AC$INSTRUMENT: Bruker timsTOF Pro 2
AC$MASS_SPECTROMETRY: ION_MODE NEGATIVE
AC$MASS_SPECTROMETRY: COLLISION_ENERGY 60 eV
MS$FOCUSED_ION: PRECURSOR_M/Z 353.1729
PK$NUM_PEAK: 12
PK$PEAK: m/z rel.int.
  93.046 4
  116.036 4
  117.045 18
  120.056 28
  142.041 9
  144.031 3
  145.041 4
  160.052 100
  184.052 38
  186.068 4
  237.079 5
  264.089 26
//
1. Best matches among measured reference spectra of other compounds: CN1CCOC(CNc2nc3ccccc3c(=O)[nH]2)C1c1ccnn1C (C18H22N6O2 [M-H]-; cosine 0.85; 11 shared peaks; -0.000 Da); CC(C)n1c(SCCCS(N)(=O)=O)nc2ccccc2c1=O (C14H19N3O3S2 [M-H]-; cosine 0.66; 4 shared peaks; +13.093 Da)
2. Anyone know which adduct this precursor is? [M-H]-
3. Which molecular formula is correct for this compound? C18H22N6O2
4. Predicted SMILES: CN1CCOC(CNc2nc3ccccc3c(=O)[nH]2)C1c1cncn1C
